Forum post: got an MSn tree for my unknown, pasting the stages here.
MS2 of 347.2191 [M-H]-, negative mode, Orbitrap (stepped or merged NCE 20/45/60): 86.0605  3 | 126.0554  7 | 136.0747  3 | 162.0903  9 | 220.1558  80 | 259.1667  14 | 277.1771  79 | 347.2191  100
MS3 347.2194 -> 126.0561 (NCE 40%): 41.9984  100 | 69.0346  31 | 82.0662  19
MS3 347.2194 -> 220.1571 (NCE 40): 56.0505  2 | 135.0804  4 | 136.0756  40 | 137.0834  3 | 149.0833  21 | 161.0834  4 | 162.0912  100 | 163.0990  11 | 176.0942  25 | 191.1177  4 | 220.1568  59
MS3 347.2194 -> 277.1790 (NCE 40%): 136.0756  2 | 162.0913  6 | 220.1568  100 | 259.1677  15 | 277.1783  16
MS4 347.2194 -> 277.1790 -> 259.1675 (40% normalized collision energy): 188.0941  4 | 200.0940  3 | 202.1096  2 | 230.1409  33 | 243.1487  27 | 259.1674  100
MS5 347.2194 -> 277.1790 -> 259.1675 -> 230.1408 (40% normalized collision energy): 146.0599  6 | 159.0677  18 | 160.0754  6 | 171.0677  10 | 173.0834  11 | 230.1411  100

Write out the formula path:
C17H27N6O2- -(C11H19N5)-> C6H8NO2-
C17H27N6O2- -(C6H9NO2)-> C11H18N5-
C17H27N6O2- -(C4H6O)-> C13H21N6O- -(H2O)-> C13H19N6- -(CH3N)-> C12H16N5-
FORMULA: C17H28N6O2
SMILES: CN1CCN(c2nc(C)c(NC(=O)CNC(=O)CCC)c(C)n2)CC1
